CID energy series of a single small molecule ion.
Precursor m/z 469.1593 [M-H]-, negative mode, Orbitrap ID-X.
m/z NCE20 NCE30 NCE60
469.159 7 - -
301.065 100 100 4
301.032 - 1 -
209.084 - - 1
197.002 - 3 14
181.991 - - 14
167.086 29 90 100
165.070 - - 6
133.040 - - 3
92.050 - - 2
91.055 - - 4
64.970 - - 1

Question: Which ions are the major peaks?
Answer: 301.065 C15H13N2O3S-, 197.002 C7H5N2O3S-, 181.991 C7H4NO3S-
Question: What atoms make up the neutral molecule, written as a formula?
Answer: C28H26N2O3S
Question: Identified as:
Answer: 2,2-diphenyl-N-(4-{[(2-phenylethyl)amino]sulfonyl}phenyl)acetamide
Question: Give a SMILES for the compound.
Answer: O=C(Nc1ccc(S(=O)(=O)NCCc2ccccc2)cc1)C(c1ccccc1)c1ccccc1
